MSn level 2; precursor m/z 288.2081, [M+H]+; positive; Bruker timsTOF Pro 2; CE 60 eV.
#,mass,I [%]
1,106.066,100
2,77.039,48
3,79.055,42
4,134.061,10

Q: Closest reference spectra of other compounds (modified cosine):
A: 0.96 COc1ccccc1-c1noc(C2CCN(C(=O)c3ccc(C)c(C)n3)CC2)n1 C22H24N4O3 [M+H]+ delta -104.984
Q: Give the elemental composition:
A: C17H25N3O
Q: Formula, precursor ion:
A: C17H26N3O+
Q: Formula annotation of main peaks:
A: 134.061 C8H8NO+, 106.066 C7H8N+, 79.055 C6H7+, 77.039 C6H5+
Q: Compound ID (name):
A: N-(cyclopropylmethyl)-1-(2,6-dimethylpyridine-3-carbonyl)piperidin-4-amine
Q: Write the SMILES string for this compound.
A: Cc1ccc(C(=O)N2CCC(NCC3CC3)CC2)c(C)n1
